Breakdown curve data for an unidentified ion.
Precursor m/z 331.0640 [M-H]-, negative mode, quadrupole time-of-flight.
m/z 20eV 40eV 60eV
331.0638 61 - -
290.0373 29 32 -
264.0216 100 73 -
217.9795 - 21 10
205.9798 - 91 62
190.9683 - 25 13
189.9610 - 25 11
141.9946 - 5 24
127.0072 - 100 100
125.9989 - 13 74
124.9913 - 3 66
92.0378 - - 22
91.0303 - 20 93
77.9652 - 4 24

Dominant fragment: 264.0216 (C8H11ClN3O3S-) at low energy, 127.0072 (C5H4ClN2-) at high energy.
Can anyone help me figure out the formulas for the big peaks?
290.0373 C10H13ClN3O3S-, 264.0216 C8H11ClN3O3S-, 217.9795 C6H5ClN3O2S-, 205.9798 C5H5ClN3O2S-, 190.9683 C5H4ClN2O2S-, 189.9610 C5H3ClN2O2S-, 127.0072 C5H4ClN2-, 124.9913 C5H2ClN2-
Molecular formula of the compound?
C12H17ClN4O3S
Proposed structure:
CC(CC#N)NS(=O)(=O)c1cnc(NCCCO)c(Cl)c1
